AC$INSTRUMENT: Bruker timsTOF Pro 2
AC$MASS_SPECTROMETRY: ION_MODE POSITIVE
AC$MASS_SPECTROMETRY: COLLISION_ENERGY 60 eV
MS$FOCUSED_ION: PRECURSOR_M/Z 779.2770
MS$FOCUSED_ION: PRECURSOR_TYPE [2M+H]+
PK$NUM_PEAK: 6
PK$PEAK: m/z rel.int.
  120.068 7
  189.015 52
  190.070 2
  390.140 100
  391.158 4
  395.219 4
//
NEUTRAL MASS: 389.1351
FORMULA: C20H18F3N3O2
